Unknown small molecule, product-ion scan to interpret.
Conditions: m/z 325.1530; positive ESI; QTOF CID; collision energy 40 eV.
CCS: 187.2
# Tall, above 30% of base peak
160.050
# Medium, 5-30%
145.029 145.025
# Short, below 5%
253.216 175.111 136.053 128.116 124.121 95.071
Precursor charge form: [M+Na]+
Monoisotopic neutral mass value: 302.1630
Any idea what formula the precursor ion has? C17H22N2NaO3+
For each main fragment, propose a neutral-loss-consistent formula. 160.050 C8H9NaO2+; 145.025 C7H6NaO2+; 136.053 C8H8O2+
The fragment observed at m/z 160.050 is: C8H9NaO2+
What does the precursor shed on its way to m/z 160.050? C9H13N2O
Give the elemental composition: C17H22N2O3
Ring/double-bond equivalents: 8
Structural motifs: methoxy, benzene ring
Give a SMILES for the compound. COc1cc(C)ccc1OCc1noc(C2CCCCC2)n1
